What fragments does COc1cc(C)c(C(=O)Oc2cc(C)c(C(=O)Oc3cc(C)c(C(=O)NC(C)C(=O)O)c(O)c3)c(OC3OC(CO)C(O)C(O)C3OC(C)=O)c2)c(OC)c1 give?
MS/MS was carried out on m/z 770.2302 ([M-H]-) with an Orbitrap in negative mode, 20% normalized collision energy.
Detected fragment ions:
HIGH (30-100%): m/z 114.019 [C4H4NO3-], 220.061 [C11H10NO4-], 238.071 [C11H12NO5-]
MID (5-30%): m/z 123.045 [C7H7O2-], 176.071 [C10H10NO2-], 194.082 [C10H12NO3-], 353.086 [C16H17O9-], 770.228 [C37H40NO17-]
